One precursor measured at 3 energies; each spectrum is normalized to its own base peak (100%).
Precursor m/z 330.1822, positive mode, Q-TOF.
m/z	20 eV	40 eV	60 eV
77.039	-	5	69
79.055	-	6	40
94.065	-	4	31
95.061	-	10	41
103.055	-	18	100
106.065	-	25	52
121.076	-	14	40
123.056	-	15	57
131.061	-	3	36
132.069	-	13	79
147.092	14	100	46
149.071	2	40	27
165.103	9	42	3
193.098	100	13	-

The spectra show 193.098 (C10H13N2O2+) as the strongest signal at low energy, with 103.055 (C8H7+) taking its place at high energy.
ADDUCT	[M+H]+
FRAGMENTS	193.098 C10H13N2O2+, 165.103 C9H13N2O+, 149.071 C8H9N2O+, 147.092 C9H11N2+, 132.069 C8H8N2+, 131.061 C8H7N2+, 123.056 C6H7N2O+, 121.076 C7H9N2+
FORMULA	C18H23N3O3
SMILES	Cn1cc(C(=O)NC(CO)c2ccccc2)c(C2CCOCC2)n1
